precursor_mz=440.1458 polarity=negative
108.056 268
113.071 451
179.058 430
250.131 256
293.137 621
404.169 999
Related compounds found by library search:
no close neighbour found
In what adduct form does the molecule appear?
[M+Cl]-
Formula:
C17H23N7O5
Can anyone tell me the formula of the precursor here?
C17H23ClN7O5-
Main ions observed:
404.169 C17H22N7O5-; 293.137 C12H17N6O3-; 113.071 C5H9N2O-
So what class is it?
Carboxylic acids and derivatives / Amino acids, peptides, and analogues
Annotation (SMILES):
CN1C(=O)CC(C(=O)NC(Cc2cnc[nH]2)C(=O)N2CCCC2C(N)=O)NC1=O
Name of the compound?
Taltirelin
MS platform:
Orbitrap ID-X
Collision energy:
merged NCE 15/20/60
